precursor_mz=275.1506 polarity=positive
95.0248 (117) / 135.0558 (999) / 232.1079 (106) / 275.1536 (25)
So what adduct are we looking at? [M+H-CH3OH]+
Mass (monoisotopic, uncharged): 306.1692
Formulas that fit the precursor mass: C15H22N4O3 (+1.1 ppm), C13H24F2N4S (+1.8 ppm), C15H22F4N2 (-7.8 ppm), C11H18N10O (+9.9 ppm), C15H27FO3S (+9.9 ppm); 17 CHNOPSFCl formulas within 10 ppm
What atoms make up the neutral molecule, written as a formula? C15H22N4O3
Major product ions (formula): 232.1079 C12H14N3O2+, 135.0558 C7H7N2O+, 95.0248 C4H3N2O+
What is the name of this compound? 1-(1-cyclopropyl-1H-pyrazole-4-carbonyl)-2-(methoxymethyl)-N-methylpyrrolidine-2-carboxamide
Structure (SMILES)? CNC(=O)C1(COC)CCCN1C(=O)c1cnn(C2CC2)c1
Which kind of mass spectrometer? Bruker timsTOF Pro 2
CE: 40 eV
CCS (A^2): 164.4
